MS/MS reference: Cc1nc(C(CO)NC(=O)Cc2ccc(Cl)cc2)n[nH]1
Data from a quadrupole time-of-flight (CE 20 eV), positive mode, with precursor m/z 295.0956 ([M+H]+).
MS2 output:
295.096:21[C13H16ClN4O2+] 280.082:6 277.086:77[C13H14ClN4O+] 143.094:65[C5H11N4O+] 126.067:56[C5H8N3O+] 125.083:100[C5H9N4+] 125.017:10[C7H6Cl+] 98.072:4[C4H8N3+] 84.056:10[C3H6N3+]
CCS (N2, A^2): 169.2
